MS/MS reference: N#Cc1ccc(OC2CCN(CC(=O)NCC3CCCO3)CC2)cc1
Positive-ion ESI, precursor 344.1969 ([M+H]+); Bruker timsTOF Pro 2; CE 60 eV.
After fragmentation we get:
-----
82.066;403
96.082;768
97.089;637
102.035;538
116.050;1000
120.045;425
132.045;785
215.118;323
-----
